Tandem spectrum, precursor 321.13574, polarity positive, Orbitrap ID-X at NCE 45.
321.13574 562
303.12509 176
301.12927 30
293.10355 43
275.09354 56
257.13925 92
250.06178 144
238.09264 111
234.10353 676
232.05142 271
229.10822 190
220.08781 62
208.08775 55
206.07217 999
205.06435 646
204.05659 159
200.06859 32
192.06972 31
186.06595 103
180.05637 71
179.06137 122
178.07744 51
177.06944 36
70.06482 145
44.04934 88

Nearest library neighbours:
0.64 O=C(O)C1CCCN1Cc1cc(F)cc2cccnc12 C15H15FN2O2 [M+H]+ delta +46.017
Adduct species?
[M+H]+
Possible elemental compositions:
C15H17FN4O3 (0.0 ppm), C11H16N10S (+1.4 ppm), C10H18ClFN8O (+2.7 ppm), C9H23Cl2FN6O (-3.1 ppm), C12H18F2N4O4 (-3.6 ppm); 24 CHNOPSFCl formulas within 5 ppm
Top-ranked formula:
C15H17FN4O3
Elemental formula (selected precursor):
C15H18FN4O3+
Rings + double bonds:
9
Compound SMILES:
CCn1cc(C(=O)O)c(=O)c2cc(F)c(N3CCNCC3)nc21
Compound:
enoxacin
